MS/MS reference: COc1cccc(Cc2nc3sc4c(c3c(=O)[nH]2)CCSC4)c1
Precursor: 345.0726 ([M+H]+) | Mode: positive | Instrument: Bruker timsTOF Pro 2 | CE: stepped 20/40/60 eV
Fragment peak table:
345.0737:100 152.0168:55 97.0110:12 204.0355:11 299.0852:10 237.0153:10 125.0059:8 121.0652:7 194.0093:4 124.0221:2 152.9830:2 203.0279:2
Ion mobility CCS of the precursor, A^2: 181.9
